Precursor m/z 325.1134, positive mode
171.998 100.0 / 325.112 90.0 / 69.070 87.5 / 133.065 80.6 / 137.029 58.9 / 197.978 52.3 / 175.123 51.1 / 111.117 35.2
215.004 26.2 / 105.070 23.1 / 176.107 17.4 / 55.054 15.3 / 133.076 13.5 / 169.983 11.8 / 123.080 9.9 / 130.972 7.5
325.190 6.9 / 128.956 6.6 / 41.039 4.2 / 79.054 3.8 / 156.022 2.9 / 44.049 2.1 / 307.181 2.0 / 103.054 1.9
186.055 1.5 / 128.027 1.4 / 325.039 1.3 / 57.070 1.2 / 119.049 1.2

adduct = [M+H]+
formula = C16H21ClN2OS
fragments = 197.978 C8H5ClNOS+, 171.998 C7H7ClNS+, 137.029 C7H7NS+, 111.117 C8H15+, 69.070 C5H9+
smiles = CC1CCCC(NC(=O)c2cc3sc(Cl)cc3n2C)C1C
instrument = Orbitrap ID-X
collision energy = stepped or merged NCE 20/30/60
